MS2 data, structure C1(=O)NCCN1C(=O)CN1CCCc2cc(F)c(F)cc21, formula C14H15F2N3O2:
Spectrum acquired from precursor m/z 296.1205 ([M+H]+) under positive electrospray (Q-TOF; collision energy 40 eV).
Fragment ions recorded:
99.056/7 C4H7N2O+,127.051/30 C5H7N2O2+,154.047/18 C8H6F2N+,162.072/5 C10H9FN+,167.054/11 C9H7F2N+,169.070/11 C9H9F2N+,182.078/100 C10H10F2N+,210.073/5 C11H10F2NO+
